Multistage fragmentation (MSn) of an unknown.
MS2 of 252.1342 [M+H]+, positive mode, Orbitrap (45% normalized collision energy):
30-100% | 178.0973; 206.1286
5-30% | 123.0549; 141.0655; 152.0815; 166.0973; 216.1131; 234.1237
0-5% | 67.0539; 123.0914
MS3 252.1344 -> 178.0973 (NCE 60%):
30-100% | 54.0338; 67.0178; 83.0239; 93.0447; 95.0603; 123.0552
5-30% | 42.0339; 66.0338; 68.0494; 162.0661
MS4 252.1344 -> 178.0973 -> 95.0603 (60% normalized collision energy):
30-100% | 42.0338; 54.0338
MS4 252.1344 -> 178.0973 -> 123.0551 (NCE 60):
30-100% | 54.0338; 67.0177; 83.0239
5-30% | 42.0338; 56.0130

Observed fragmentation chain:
C12H18N3O3+ -(C3H6O2)-> C9H12N3O+ -(C4H5NO)-> C5H7N2+
C12H18N3O3+ -(C3H6O2)-> C9H12N3O+ -(C3H5N)-> C6H7N2O+
{"formula": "C12H17N3O3", "name": "1-(4-methoxy-6-methylpyrimidin-2-yl)piperidine-3-carboxylic acid", "smiles": "COc1cc(C)nc(N2CCCC(C(=O)O)C2)n1"}
